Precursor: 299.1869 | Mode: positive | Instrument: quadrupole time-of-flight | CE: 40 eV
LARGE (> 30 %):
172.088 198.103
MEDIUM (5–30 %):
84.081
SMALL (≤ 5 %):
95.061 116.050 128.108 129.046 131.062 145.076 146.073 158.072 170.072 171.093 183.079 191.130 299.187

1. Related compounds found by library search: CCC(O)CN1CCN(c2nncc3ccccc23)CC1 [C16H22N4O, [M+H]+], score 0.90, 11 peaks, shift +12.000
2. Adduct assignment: [M+H]+
3. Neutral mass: 298.1794
4. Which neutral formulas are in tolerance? C9H24ClFN8 (-0.1 ppm), C17H22N4O (+0.9 ppm), C13H27FO6 (+1.5 ppm), C12H22F4N4 (+5.2 ppm), C11H24F2N4O3 (-6.8 ppm); 18 CHNOPSFCl formulas within 10 ppm
5. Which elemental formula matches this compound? C17H22N4O
6. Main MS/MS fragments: 198.103 C12H12N3+; 172.088 C10H10N3+; 131.062 C8H7N2+; 128.108 C7H14NO+; 84.081 C5H10N+
7. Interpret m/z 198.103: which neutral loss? C5H11NO
8. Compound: 1-{4-[(oxolan-3-yl)methyl]piperazin-1-yl}phthalazine
9. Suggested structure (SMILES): c1ccc2c(N3CCN(CC4CCOC4)CC3)nncc2c1
